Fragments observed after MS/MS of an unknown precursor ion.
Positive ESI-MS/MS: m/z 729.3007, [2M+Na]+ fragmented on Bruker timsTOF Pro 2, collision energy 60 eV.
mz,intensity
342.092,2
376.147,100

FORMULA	C20H23N3OS
SMILES	CCN(CC(=O)NCCc1nc2ccccc2s1)Cc1ccccc1
